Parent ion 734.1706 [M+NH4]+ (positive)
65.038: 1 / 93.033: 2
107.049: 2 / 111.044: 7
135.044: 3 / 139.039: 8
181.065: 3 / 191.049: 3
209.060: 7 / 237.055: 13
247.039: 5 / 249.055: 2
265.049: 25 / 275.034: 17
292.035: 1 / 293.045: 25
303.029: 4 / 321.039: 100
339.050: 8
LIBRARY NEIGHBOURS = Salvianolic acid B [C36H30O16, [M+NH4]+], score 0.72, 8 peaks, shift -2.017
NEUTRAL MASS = 716.1377
FORMULA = C36H28O16
CLASS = 2-arylbenzofuran flavonoids
SMILES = c1(O)ccc(CC(OC(=O)c2c(-c3ccc(O)c(O)c3)oc3c(O)cc(C=CC(=O)OC(Cc4ccc(O)c(O)c4)C(=O)O)cc23)C(=O)O)cc1O
NAME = Schizotenuin A
MAIN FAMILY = Lamiaceae
INSTRUMENT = Orbitrap ID-X
COLLISION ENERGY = NCE 60%
